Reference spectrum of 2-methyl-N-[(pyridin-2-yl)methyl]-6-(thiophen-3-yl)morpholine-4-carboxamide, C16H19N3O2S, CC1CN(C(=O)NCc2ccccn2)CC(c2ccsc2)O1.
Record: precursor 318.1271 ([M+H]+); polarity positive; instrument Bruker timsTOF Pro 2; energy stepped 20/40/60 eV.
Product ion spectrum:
**HIGH, over 30%** 135.0559 [C7H7N2O+], 92.0503 [C6H6N+]
**MID, 5 to 30%** 184.0796 [C9H14NOS+]
**LOW, up to 5%** 97.0112 [C5H5S+], 166.0694 [C9H12NS+], 111.0269 [C6H7S+], 318.1281 [C16H20N3O2S+]
Ion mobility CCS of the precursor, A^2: 180.3
